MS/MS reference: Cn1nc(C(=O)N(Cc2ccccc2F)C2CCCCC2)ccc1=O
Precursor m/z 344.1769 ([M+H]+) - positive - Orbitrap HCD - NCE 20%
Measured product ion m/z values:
{[109.0446,1.00][C7H6F+] [262.0988,0.08][C13H13FN3O2+] [344.1768,0.07][C19H23FN3O2+]}
